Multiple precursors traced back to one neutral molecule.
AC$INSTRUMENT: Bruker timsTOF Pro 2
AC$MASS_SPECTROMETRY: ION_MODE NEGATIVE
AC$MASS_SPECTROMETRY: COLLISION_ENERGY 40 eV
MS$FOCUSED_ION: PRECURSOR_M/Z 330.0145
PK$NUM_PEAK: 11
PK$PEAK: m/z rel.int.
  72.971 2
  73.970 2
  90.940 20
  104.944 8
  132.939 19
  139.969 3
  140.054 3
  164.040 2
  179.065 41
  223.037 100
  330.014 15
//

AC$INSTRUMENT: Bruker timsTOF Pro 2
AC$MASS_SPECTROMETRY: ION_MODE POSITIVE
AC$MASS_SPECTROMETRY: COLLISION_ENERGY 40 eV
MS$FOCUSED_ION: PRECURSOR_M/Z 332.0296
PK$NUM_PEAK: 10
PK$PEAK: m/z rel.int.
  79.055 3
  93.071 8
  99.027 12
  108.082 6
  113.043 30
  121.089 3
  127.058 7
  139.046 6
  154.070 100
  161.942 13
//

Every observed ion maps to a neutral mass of 331.0218 from 330.0145 as [M-H]-; 331.0223 from 332.0296 as [M+H]+.
{"formula": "C12H14ClN3O2S2", "fragments": "from the [M-H]- precursor, 179.065 C9H11N2S-; 140.054 C7H10NS-; 132.939 C3ClNOS-; 104.944 C2ClNS-", "smiles": "n1sc(C(=O)NCc2nc(C(C)(C)C)cs2)c(Cl)c1O"}
